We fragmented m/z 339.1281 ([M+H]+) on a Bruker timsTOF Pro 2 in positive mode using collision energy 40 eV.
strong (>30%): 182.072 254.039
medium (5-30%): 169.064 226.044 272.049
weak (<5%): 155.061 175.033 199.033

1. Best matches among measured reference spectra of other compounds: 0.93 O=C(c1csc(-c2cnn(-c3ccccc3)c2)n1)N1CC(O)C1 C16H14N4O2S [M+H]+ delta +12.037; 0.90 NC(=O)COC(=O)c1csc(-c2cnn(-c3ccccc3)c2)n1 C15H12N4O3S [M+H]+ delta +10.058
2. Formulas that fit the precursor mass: C18H18N4OS (+2.0 ppm), C15H16F6N2 (-2.8 ppm), C17H20ClFN2O2 (+3.2 ppm), C7H18ClF3N8O2 (+4.4 ppm), C10H16F6N4O2 (+9.1 ppm); 69 CHNOPSFCl formulas within 10 ppm
3. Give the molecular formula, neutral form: C18H18N4OS
4. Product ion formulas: 254.039 C13H8N3OS+; 226.044 C12H8N3S+
5. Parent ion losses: C5H11N (piperidine) to 254.039
6. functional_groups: amide; benzene ring; piperidine; pyrazole; thiazole
7. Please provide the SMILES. O=C(c1csc(-c2cnn(-c3ccccc3)c2)n1)N1CCCCC1
